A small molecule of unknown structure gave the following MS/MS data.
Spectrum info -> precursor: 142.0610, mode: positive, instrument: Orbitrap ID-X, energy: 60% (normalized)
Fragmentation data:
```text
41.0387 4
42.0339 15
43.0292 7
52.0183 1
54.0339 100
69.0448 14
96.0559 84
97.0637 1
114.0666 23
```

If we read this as [M+H]+, the neutral should be 142.0610 - 1.0073 = 141.0537 Da.
Formula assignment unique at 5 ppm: C5H7N3O2 (err -0.7 ppm, RDBE 4).
Fragment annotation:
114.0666 C4H8N3O+, loss of carbon monoxide (CO)
96.0559 C4H6N3+, loss of formic acid (or H2O + CO) (CH2O2)
Identified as Cn1ncnc1CC(=O)O (molecular formula C5H7N3O2).
Isomers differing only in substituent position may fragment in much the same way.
